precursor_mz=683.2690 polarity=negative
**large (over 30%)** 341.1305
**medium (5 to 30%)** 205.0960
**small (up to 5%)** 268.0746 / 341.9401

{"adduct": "[2M-H]-", "neutral_mass": "342.1380", "formula": "C19H19FN2O3", "fragments": "341.1305 C19H18FN2O3-", "instrument": "Bruker timsTOF Pro 2", "collision_energy": "stepped 20/40/60 eV", "ccs": "258.9"}
